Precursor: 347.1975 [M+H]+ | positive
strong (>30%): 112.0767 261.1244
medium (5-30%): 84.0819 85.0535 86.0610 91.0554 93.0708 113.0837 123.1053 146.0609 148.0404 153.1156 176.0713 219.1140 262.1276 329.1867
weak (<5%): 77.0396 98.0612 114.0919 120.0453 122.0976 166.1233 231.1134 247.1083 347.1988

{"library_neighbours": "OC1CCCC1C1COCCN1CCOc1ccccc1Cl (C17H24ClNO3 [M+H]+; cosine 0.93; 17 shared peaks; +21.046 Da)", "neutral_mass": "346.1893", "formula": "C19H26N2O4", "fragments": "261.1244 C14H17N2O3+; 219.1140 C12H15N2O2+; 112.0767 C6H10NO+", "smiles": "COc1cc(C#N)ccc1OCCN1CCOCC1C1CCCC1O", "instrument": "Bruker timsTOF Pro 2", "collision_energy": "40 eV", "ccs": "185.9"}
